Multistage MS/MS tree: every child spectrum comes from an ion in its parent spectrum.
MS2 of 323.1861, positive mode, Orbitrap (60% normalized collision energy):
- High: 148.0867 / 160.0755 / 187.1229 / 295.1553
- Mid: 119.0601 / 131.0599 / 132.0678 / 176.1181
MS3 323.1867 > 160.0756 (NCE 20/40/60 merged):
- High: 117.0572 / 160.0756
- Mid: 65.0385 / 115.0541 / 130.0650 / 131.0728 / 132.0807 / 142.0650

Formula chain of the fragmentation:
C19H23N4O+ -(C9H13N3)-> C10H10NO+
Adduct	[M+H]+
Formula	C19H22N4O
Smiles	O=c1cccc2n1CC1CC2CN(c2cc(C3CCC3)ncn2)C1
